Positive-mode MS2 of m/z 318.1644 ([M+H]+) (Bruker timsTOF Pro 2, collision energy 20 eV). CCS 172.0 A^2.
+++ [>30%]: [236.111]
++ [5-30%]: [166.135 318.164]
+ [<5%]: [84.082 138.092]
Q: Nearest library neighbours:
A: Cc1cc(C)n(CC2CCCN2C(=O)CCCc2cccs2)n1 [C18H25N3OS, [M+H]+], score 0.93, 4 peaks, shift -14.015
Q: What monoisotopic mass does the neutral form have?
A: 317.1562
Q: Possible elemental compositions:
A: C11H22F3N3O4 (+2.8 ppm), C17H23N3OS (+3.0 ppm), C15H25FNO3P (+4.8 ppm), C11H23ClF3N5 (-7.2 ppm); 32 CHNOPSFCl formulas within 10 ppm
Q: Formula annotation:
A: C17H23N3OS
Q: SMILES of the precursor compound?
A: Cc1cnn(CC2CCCN2C(=O)CCCc2cccs2)c1
